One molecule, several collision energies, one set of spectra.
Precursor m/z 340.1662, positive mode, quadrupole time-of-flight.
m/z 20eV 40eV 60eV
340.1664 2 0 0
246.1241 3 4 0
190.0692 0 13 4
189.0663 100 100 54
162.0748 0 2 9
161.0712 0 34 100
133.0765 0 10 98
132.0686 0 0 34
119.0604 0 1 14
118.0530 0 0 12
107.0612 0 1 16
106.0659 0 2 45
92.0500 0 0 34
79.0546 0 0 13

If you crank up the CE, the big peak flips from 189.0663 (C10H9N2O2+) to 161.0712 (C9H9N2O+).
Precursor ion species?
[M+H]+
Label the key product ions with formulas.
189.0663 C10H9N2O2+; 161.0712 C9H9N2O+; 133.0765 C8H9N2+; 132.0686 C8H8N2+; 119.0604 C7H7N2+; 118.0530 C7H6N2+; 107.0612 C6H7N2+; 106.0659 C7H8N+
Q: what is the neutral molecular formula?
C19H21N3O3
Best-matching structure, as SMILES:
CC(COc1ccccc1)NC(=O)c1ccc2c(c1)NC(=O)CN2C
What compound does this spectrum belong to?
1-methyl-3-oxo-N-(1-phenoxypropan-2-yl)-1,2,3,4-tetrahydroquinoxaline-6-carboxamide
